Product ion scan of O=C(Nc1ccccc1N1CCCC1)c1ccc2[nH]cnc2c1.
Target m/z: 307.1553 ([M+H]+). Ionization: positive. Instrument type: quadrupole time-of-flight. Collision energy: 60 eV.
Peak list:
{"mz": [83.061,90.034,98.085,102.034,117.045,130.029,130.041,131.061,145.040,145.052,198.103], "height": [7,29,7,16,100,11,2,4,31,4,2]}
